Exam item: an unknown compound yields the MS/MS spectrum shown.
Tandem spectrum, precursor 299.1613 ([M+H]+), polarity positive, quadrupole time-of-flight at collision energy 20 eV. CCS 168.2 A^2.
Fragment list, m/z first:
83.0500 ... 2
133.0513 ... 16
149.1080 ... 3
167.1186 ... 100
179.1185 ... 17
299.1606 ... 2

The [M+H]+ assignment implies a neutral mass of 299.1613 - 1.0073 = 298.1540 Da.
Of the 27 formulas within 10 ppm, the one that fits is C15H18N6O (-0.6 ppm, RDBE 10).
Annotated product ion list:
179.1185 C10H15N2O+, loss of C5H4N4
167.1186 C9H15N2O+, loss of C6H4N4
149.1080 C9H13N2+, loss of C6H6N4O
133.0513 C6H5N4+, loss of C9H14N2O
Match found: C15H18N6O / CCn1cc(C2OCCC2CNc2nccnc2C#N)cn1
